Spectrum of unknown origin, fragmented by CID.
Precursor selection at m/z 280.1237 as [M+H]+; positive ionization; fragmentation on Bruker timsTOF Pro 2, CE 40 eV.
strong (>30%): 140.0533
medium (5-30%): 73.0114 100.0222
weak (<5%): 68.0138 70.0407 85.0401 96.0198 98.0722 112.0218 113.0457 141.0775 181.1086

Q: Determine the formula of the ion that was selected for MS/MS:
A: C12H18N5OS+
Q: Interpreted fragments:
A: 181.1086 C8H13N4O+, 140.0533 C7H10NS+, 100.0222 C4H6NS+
Q: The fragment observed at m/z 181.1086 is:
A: C8H13N4O+
Q: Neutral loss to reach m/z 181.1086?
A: C4H5NS
Q: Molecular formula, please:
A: C12H17N5OS
Q: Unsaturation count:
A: 7
Q: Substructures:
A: amide; thiazole
Q: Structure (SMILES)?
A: CCn1nncc1C(=O)NC(C)(C)c1ncc(C)s1
Q: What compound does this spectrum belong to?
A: 1-ethyl-N-[2-(5-methyl-1,3-thiazol-2-yl)propan-2-yl]-1H-1,2,3-triazole-5-carboxamide
